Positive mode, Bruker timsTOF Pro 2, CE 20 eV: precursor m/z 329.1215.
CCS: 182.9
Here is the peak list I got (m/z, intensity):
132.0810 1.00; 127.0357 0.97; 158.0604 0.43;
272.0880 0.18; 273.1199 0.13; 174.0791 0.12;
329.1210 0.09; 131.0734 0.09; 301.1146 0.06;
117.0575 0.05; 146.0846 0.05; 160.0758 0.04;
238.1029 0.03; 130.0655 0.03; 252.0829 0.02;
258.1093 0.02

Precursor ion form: [M+H]+
Anyone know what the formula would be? C17H14F2N4O
Proposed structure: Cc1cccc(-n2cc(C(=O)NCc3cc(F)ccc3F)nn2)c1
